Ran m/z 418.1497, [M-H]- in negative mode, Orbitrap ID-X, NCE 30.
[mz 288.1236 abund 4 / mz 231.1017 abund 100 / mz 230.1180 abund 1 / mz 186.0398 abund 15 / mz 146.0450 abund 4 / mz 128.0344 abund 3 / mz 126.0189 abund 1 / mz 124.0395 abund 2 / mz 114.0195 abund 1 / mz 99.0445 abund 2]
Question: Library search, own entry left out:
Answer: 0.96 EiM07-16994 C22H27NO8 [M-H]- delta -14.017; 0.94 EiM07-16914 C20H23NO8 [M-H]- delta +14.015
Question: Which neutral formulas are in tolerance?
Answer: C21H25NO8 (-2.5 ppm), C25H25NO3S (+3.5 ppm), C16H29Cl2F2N3O3 (+3.8 ppm), C18H25F3N3O3P (-3.8 ppm), C14H31ClN3O7P (-4.4 ppm); 71 CHNOPSFCl formulas within 5 ppm
Question: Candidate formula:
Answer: C21H25NO8
Question: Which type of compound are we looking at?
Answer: Organic acids and derivatives > Carboxylic acids and derivatives > Amino acids, peptides, and analogues
Question: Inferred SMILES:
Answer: CCCCc1cc(=O)oc2c(C)c(OCC(=O)NC(CCC(=O)O)C(=O)O)ccc12
Question: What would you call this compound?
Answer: EiM07-16978
